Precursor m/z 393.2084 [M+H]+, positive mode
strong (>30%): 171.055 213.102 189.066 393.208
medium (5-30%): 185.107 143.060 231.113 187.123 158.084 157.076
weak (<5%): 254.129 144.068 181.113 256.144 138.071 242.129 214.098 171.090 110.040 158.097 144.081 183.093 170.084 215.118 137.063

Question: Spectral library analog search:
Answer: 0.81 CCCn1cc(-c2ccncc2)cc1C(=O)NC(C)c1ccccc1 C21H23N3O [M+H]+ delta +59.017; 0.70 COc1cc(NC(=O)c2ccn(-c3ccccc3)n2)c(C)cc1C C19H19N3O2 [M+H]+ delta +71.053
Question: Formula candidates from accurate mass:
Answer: C16H33N4O3PS (+0.1 ppm), C23H25FN4O (-0.3 ppm), C15H29FN6O3S (+1.4 ppm), C22H32O4S (-2.6 ppm), C11H28F3N8O2P (-3.5 ppm); 38 CHNOPSFCl formulas within 5 ppm
Question: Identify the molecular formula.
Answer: C23H25FN4O
Question: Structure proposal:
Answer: N1(c2ccc(F)cc2)CCN(C(=O)c2cc(-c3ccncc3)cn2CCC)CC1
Question: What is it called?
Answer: 1-(4-FLUOROPHENYL)-4-[1-PROPYL-4-(PYRIDIN-4-YL)-1H-PYRROLE-2-CARBONYL]PIPERAZINE
Question: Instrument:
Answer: Orbitrap ID-X
Question: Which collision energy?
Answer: NCE 60%
